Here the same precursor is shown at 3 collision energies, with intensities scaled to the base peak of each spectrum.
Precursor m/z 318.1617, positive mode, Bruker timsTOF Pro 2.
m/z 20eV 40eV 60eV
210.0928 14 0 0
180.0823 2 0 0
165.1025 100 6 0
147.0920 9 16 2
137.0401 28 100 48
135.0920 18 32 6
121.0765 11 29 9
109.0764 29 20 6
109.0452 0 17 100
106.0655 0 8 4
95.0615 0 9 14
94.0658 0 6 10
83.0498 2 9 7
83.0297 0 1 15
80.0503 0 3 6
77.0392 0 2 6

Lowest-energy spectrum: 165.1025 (C9H13N2O+) on top. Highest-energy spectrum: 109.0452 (C7H6F+) on top.
Precursor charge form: [M+H]+
Identify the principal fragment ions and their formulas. 210.0928 C11H13FNO2+; 165.1025 C9H13N2O+; 147.0920 C9H11N2+; 137.0401 C8H6FO+; 135.0920 C8H11N2+; 121.0765 C7H9N2+; 109.0764 C6H9N2+; 109.0452 C7H6F+
Top-ranked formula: C17H20FN3O2
So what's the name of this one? 3-fluoro-4-methyl-N-[2-(1-methyl-1H-pyrazol-4-yl)oxan-4-yl]benzamide
Identify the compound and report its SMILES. c1c(C(=O)NC2CCOC(c3cnn(C)c3)C2)ccc(C)c1F
